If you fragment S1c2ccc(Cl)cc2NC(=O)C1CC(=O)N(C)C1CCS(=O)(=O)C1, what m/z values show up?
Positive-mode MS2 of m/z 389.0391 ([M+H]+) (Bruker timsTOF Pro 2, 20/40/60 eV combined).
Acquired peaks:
Big peaks, over 30%: 150.059 [C5H12NO2S+]	169.983 [C7H5ClNS+]	197.978 [C8H5ClNOS+]	239.988 [C10H7ClNO2S+]. Mid-size peaks, 5 to 30%: 183.999 [C8H7ClNS+]	211.993 [C9H7ClNOS+]	221.978 [C10H5ClNOS+]. Small peaks, up to 5%: 70.066 [C4H8N+]	149.030 [C8H7NS+]	193.983 [C9H5ClNS+]	389.039 [C15H18ClN2O4S2+].
